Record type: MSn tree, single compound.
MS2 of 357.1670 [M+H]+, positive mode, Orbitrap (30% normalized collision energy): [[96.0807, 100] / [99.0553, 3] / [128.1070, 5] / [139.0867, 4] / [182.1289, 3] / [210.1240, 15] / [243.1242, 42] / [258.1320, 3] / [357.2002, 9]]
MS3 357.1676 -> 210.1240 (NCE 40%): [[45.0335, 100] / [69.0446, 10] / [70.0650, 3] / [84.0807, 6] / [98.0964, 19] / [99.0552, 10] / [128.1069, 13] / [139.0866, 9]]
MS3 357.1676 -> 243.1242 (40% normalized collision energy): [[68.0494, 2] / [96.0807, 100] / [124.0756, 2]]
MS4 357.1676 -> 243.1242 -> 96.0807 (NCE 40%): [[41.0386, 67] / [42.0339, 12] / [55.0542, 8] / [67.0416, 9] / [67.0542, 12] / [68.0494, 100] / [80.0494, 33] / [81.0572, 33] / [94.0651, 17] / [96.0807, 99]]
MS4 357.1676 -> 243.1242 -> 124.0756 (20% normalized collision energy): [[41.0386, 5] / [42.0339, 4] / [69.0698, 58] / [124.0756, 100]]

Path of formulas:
C17H21N6O3+ -(C7H5N3O)-> C10H16N3O2+
C17H21N6O3+ -(C4H6N2O2)-> C13H15N4O+ -(C7H5N3O)-> C6H10N+
formula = C17H20N6O3
smiles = COCc1noc(C2CCCCN2Cc2nc(-c3ccccn3)no2)n1
name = 2-[5-({2-[3-(METHOXYMETHYL)-1,2,4-OXADIAZOL-5-YL]PIPERIDIN-1-YL}METHYL)-1,2,4-OXADIAZOL-3-YL]PYRIDINE
